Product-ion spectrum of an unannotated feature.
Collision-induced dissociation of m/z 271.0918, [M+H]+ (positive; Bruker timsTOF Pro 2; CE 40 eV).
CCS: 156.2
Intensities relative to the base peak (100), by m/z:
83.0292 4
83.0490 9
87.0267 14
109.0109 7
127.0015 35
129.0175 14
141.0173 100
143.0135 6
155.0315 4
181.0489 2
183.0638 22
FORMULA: C12H15FN2O2S
SMILES: CC(C)C(Sc1ccccc1F)C(=O)NC(N)=O
